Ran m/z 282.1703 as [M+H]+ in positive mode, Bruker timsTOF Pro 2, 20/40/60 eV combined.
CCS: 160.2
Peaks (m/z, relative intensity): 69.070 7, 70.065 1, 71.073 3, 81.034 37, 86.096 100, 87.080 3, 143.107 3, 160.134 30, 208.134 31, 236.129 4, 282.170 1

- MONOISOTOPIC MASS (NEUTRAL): 281.1627
- What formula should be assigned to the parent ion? C15H24NO4+
- Dominant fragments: 208.134 C12H18NO2+; 160.134 C8H18NO2+; 86.096 C5H12N+; 81.034 C5H5O+; 69.070 C5H9+
- The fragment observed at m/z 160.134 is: C8H18NO2+
- Parent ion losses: C3H6O2 (C3H6O2 (methyl acetate or propionic acid)) to 208.134
- What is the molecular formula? C15H23NO4
- Unsaturation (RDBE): 5
- Functional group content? ester; amide; furan
- Resolved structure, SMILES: CCOC(=O)C(C)(NC(=O)CCc1ccco1)C(C)C
- Name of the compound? ethyl 2-[3-(furan-2-yl)propanamido]-2,3-dimethylbutanoate
